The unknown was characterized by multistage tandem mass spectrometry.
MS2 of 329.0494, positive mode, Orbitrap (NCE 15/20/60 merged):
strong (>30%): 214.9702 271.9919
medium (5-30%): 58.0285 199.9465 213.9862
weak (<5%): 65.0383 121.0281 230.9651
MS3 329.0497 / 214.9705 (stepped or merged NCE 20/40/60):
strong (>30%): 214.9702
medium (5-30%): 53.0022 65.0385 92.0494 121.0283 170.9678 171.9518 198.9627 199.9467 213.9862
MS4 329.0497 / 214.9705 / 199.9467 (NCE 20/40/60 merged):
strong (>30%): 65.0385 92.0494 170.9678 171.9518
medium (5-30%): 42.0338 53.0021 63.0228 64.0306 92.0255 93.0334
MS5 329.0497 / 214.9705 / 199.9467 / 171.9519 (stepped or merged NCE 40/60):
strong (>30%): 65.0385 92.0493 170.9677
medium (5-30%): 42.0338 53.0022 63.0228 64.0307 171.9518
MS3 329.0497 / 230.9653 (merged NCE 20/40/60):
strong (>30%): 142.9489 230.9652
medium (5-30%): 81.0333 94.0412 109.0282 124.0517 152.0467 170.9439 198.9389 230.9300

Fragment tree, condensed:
C13H18BrN2O3+, minus C5H10N2O gives C8H8BrO2+, minus CH3 gives C7H5BrO2+, minus CO gives C6H5BrO+
- Precursor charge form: [M+H]+
- Suggest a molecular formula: C13H17BrN2O3
- Deduced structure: COc1cc(CNC2CC2)cc(Br)c1OCC(N)=O
